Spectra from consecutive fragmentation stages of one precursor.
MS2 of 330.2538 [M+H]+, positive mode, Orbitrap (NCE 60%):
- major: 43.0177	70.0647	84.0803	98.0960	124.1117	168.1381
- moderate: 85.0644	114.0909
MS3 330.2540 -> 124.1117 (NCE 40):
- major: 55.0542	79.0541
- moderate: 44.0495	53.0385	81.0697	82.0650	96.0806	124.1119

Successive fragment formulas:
C20H32N3O+ -(C12H18N2O)-> C8H14N+
What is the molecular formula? C20H31N3O. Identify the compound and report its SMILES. c1cccc(N2CCN(C3CCN(CC4CCCO4)CC3)CC2)c1.
